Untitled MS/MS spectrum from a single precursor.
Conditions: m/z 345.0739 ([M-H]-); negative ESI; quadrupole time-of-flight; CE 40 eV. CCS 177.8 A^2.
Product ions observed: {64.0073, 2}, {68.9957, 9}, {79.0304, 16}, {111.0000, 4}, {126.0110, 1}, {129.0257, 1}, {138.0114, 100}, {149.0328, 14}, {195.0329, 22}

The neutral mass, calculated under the [M-H]- assumption, is 345.0739 + 1.0073 = 346.0812 Da.
formula_candidates=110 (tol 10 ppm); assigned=C14H14ClF3N4O; error=+1.0 ppm; rdbe=8
Proposed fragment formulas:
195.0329 C9H8ClN2O-, loss of C5H5F3N2
149.0328 C5H4F3N2-, loss of C9H9ClN2O
138.0114 C7H5ClN-, loss of C7H8F3N3O
79.0304 C4H3N2-, loss of C10H10ClF3N2O
68.9957 CF3-, loss of C13H13ClN4O
The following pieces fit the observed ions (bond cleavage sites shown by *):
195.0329 *CNc1cc(C(=O)NC)ccc1Cl
149.0328 *c1cc(C(F)(F)F)nn1C
138.0114 *CNc1cc(*)ccc1Cl
79.0304 *c1cc(*)n(C)n1
So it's CNC(=O)c1ccc(Cl)c(NCc2cc(C(F)(F)F)nn2C)c1, which fits C14H14ClF3N4O.
